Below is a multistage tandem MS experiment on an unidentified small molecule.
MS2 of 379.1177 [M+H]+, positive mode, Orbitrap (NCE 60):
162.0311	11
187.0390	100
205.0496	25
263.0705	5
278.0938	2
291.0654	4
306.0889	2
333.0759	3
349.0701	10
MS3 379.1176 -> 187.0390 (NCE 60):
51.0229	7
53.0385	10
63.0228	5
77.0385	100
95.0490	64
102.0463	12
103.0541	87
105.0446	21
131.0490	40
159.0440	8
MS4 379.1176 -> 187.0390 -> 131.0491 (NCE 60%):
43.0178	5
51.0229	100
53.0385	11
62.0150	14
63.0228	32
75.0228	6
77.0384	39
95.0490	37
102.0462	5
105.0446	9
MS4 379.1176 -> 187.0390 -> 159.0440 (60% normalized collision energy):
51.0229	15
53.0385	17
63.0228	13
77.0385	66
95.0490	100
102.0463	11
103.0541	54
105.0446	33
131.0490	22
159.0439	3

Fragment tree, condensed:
C22H19O6+ -(C11H12O3)-> C11H7O3+ -(C2O2)-> C9H7O+
C22H19O6+ -(C11H12O3)-> C11H7O3+ -(CO)-> C10H7O2+
{"formula": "C22H18O6", "name": "Jamaicin", "smiles": "COc1cc2c(cc1-c1coc3c4c(ccc3c1=O)OC(C)(C)C=C4)OCO2", "main_genus": "Millettia"}
